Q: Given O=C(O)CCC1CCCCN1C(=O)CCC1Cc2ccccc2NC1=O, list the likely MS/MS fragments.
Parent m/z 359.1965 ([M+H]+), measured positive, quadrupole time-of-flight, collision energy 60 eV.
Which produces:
77.0393(3) [C6H5+] 104.0503(5) [C7H6N+] 118.0656(9) [C8H8N+] 122.0969(4) [C8H12N+] 128.0500(21) [C9H6N+] 130.0655(10) [C9H8N+] 132.0450(100) [C8H6NO+] 132.0808(4) [C9H10N+] 140.1078(11) [C8H14NO+] 146.0605(45) [C9H8NO+] 146.0973(16) [C10H12N+] 158.0607(16) [C10H8NO+] 158.1181(2) [C8H16NO2+] 174.0924(54) [C11H12NO+]
Ion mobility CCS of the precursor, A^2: 185.6
